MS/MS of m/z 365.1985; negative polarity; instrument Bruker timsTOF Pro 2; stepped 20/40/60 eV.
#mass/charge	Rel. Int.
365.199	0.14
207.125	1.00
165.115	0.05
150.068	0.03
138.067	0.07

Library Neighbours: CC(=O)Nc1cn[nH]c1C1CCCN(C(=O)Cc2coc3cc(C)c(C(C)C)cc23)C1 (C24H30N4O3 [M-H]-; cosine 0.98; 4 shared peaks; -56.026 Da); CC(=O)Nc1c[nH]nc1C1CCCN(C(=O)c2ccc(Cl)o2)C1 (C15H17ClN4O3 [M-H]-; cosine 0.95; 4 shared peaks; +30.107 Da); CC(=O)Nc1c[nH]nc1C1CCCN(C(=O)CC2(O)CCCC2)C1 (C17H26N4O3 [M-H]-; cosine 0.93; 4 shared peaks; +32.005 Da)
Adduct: [M-H]-
Neutral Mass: 366.2056
Candidate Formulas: C21H26N4O2 (+0.5 ppm), C18H35FO2S2 (-1.3 ppm), C19H31N2O3P (-4.0 ppm), C16H32FN2O4P (-7.1 ppm), C17H22N10 (+7.9 ppm); 39 CHNOPSFCl formulas within 10 ppm
Formula: C21H26N4O2
Smiles: CC(=O)Nc1cn[nH]c1C1CCCN(C(=O)C2CCCc3ccccc32)C1
Name: N-{3-[1-(1,2,3,4-tetrahydronaphthalene-1-carbonyl)piperidin-3-yl]-1H-pyrazol-4-yl}acetamide
